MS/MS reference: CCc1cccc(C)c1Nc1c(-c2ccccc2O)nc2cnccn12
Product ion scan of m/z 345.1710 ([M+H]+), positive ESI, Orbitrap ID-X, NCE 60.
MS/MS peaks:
(54.0335, 0.14) (80.0365, 0.24) (81.0443, 0.72) (97.0392, 0.51) (106.0396, 0.39) (119.0725, 0.25) [C8H9N+] (124.0501, 0.21) (132.0441, 0.16) (134.0961, 0.26) [C9H12N+] (155.0599, 0.17) (200.0817, 0.57) (210.0659, 0.25) [C12H8N3O+] (212.0820, 1.00) [C12H10N3O+] (300.1135, 0.15) [C19H14N3O+] (345.1716, 0.45) [C21H21N4O+]
